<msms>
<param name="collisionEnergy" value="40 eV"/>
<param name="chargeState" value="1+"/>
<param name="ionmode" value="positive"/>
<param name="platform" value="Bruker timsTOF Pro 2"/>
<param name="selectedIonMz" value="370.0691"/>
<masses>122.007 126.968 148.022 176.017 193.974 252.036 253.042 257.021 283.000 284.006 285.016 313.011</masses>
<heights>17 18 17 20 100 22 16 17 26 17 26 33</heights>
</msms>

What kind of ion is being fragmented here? [M+H]+
What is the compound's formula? C18H15N3O2S2
Determine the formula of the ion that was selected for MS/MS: C18H16N3O2S2+
Which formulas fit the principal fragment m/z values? 313.011 C15H9N2O2S2+; 285.016 C14H9N2OS2+; 284.006 C14H8N2OS2+; 283.000 C14H7N2OS2+; 257.021 C13H9N2S2+; 193.974 C8H4NOS2+
Assigned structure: O=C(NC1CC1)c1cccc(NC(=O)c2csc(-c3cccs3)n2)c1
